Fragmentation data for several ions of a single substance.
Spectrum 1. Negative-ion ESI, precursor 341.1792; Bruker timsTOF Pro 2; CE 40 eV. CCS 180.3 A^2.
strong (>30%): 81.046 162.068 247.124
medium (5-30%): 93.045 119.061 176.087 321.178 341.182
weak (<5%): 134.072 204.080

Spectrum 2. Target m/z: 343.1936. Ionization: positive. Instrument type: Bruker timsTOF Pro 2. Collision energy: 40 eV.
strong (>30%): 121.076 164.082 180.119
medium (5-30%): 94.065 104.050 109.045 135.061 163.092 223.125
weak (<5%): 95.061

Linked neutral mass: 342.1865 from 341.1792 as [M-H]-; 342.1863 from 343.1936 as [M+H]+
1. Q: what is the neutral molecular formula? C19H23FN4O
2. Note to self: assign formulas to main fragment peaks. from the [M-H]- precursor, 162.068 C8H8N3O-; 134.072 C7H8N3-; 119.061 C7H7N2-; 93.045 C5H5N2-; 81.046 C4H5N2-
3. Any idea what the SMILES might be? O=C(NC1CCc2[nH]cnc2C1)N1CCC(Cc2ccc(F)cc2)C1
